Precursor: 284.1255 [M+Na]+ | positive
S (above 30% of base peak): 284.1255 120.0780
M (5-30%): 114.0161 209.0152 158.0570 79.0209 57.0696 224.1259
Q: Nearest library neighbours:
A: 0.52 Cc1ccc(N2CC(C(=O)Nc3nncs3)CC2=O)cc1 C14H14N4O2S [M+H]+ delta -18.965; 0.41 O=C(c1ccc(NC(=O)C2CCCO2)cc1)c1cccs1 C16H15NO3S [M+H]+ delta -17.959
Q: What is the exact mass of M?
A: 261.1365
Q: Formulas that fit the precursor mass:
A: C15H19NO3 (-0.8 ppm), C10H20ClN5O (+2.5 ppm), C9H20N5O2P (+3.1 ppm), C8H19N7OS (-3.4 ppm), C10H19F4NO2 (+4.2 ppm); 6 CHNOPSFCl formulas within 5 ppm
Q: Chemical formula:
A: C15H19NO3
Q: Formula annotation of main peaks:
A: 158.0570 C8H9NNaO+, 120.0780 C6H11NNa+, 57.0696 C4H9+
Q: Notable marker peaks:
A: 57.0696 = butyl cation
Q: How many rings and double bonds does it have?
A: 7
Q: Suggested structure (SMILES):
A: Cc1ccccc1C(=O)NC1(C(=O)O)CCCCC1
Q: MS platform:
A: Orbitrap ID-X
Q: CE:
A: NCE 20
